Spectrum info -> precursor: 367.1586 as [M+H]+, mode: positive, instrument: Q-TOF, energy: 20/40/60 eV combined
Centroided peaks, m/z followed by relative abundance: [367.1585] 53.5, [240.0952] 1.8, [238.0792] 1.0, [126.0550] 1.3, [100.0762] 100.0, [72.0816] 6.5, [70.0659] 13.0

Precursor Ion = C17H21F2N4O3+
Formula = C17H20F2N4O3
Rdbe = 9
Name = 2-{3-[3,5-difluoro-4-(morpholin-4-yl)phenyl]-1,2,4-oxadiazol-5-yl}-4-methylmorpholine
Smiles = CN1CCOC(c2nc(-c3cc(F)c(N4CCOCC4)c(F)c3)no2)C1
